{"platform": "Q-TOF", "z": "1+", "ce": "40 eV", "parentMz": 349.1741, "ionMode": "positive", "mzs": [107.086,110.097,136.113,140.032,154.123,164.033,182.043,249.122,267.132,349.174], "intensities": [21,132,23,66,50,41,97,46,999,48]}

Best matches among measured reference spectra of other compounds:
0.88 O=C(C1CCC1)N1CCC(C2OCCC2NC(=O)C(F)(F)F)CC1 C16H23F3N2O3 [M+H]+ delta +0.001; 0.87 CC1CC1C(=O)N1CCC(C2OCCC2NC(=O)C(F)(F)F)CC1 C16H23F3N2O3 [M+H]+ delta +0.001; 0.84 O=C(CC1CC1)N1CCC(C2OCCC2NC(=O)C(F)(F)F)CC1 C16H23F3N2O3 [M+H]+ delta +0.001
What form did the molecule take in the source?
[M+H]+
Based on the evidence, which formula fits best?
C16H23F3N2O3
Can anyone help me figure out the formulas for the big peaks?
267.132 C11H18F3N2O2+; 182.043 C6H7F3NO2+; 154.123 C9H16NO+; 140.032 C4H5F3NO+; 110.097 C7H12N+
Predicted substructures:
amide; piperidine; trifluoromethyl
Candidate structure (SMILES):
C=CCCC(=O)N1CCC(C2OCCC2NC(=O)C(F)(F)F)CC1
